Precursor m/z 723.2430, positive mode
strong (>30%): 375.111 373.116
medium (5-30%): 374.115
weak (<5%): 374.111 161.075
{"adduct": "[2M+Na]+", "neutral_mass": "350.1258", "formula": "C15H19ClN6O2", "precursor_ion": "C30H38Cl2N12NaO4+", "smiles": "COC1CN(c2ncc(C(=O)N(C)C)cc2Cl)CC1c1c[nH]nn1", "name": "5-chloro-6-[(3S,4S)-3-methoxy-4-(1H-1,2,3-triazol-4-yl)pyrrolidin-1-yl]-N,N-dimethylpyridine-3-carboxamide", "instrument": "Bruker timsTOF Pro 2", "collision_energy": "40 eV"}
